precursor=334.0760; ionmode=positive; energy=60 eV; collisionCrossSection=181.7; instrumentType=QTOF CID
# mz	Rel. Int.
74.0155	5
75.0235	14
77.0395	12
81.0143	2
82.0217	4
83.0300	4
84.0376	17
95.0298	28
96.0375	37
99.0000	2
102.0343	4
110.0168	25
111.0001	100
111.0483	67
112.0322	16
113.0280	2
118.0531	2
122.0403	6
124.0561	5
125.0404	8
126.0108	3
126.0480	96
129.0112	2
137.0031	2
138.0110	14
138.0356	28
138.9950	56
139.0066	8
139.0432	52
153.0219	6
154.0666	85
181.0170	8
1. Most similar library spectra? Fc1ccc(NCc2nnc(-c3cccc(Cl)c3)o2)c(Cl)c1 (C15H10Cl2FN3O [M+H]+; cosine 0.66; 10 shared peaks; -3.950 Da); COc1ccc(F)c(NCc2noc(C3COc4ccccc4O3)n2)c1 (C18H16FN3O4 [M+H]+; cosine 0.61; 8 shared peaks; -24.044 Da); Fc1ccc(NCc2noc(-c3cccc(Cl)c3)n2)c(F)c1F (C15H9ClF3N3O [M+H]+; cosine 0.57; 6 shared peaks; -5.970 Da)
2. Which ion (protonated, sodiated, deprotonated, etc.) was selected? [M+H]+
3. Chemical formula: C16H13ClFN3O2
4. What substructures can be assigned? methoxy; aniline nitrogen; benzene ring; aryl fluoride; aryl chloride
5. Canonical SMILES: COc1cc(F)cc(NCc2nnc(-c3ccc(Cl)cc3)o2)c1
6. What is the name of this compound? N-{[5-(4-chlorophenyl)-1,3,4-oxadiazol-2-yl]methyl}-3-fluoro-5-methoxyaniline
